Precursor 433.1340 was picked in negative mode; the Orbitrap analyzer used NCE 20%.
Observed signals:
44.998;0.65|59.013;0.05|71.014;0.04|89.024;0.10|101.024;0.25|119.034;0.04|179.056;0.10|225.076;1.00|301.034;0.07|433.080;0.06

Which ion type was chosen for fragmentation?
[M+HCOO]-
MolecularFormula:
C17H24O10
Which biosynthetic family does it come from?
Terpenoids / Monoterpenoids
Which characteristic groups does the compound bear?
ester, ketone, alcohol, methoxy, glycoside
Title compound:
Verbenalin
Propose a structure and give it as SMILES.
COC(=O)C1=COC(OC2OC(CO)C(O)C(O)C2O)C2C(C)CC(=O)C12
